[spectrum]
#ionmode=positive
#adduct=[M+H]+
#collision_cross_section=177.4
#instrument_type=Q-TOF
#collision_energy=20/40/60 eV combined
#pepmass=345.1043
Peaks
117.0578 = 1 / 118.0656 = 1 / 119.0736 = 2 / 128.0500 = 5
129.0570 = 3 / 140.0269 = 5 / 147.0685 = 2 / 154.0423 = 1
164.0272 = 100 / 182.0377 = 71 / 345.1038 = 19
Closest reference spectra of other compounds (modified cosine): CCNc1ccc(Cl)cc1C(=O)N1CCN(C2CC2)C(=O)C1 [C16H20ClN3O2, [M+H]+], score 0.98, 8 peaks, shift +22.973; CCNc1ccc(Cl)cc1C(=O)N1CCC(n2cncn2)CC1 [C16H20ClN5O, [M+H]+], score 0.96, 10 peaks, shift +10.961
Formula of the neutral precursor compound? C15H21ClN2O3S
Can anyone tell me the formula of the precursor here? C15H22ClN2O3S+
Enter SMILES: CCNc1ccc(Cl)cc1C(=O)NCC1CCS(=O)(=O)CC1
